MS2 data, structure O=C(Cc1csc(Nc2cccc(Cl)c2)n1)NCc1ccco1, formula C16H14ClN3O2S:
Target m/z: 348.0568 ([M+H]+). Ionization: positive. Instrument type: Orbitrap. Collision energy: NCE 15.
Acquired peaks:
strong (>30%): 348.0561 81.0332
medium (5-30%): 280.0304 303.0352
weak (<5%): 331.0299
